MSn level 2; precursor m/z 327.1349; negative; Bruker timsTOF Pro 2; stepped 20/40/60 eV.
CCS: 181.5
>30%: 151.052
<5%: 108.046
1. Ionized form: [M-H]-
2. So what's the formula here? C18H20N2O4
3. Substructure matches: carboxylic acid, amide, benzene ring, pyridine
4. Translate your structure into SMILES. CCC(CNC(=O)c1ccn(C)c(=O)c1)(C(=O)O)c1ccccc1
